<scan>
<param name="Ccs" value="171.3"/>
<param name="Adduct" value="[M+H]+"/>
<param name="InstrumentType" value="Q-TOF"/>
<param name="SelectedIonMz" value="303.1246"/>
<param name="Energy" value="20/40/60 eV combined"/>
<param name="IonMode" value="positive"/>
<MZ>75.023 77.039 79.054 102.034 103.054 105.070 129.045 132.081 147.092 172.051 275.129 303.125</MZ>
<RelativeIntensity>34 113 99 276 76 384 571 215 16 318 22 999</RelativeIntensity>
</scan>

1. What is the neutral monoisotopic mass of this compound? 302.1168
2. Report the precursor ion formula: C18H15N4O+
3. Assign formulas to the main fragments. 105.070 C8H9+, 103.054 C8H7+, 77.039 C6H5+
4. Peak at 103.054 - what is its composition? C8H7+
5. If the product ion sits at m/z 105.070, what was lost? C10H6N4O
6. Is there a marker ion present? 77.039 = phenyl
7. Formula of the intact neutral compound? C18H14N4O
8. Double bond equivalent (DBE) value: 14
9. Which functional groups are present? benzene ring, pyrimidine
10. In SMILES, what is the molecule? Cc1ccc(-c2nn3cnc4ccccc4c3nc2=O)cc1C
